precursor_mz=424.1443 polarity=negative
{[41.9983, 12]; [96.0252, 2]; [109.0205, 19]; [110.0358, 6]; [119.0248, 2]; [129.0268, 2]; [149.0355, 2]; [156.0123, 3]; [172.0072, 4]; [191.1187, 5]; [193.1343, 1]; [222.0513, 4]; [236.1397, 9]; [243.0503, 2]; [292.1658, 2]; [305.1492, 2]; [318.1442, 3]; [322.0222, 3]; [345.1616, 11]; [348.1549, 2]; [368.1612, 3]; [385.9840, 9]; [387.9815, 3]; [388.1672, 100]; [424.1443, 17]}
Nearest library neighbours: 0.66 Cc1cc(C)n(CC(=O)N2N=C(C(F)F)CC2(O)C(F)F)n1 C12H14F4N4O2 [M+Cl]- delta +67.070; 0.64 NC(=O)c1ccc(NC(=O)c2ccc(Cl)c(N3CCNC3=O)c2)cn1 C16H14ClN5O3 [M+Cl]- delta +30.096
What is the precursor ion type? [M+Cl]-
Which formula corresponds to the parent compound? C17H25F2N3O5
Substructure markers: 41.9983 = cyanate
Which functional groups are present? amide, alcohol, pyrimidine
Write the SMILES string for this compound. CCCC(CCC)C(=O)Nc1ccn(C2OC(CO)C(O)C2(F)F)c(=O)n1
Instrument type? Orbitrap ID-X, MSn scans merged into one pseudo-MS2
CE: stepped or merged NCE 15/20/40/60
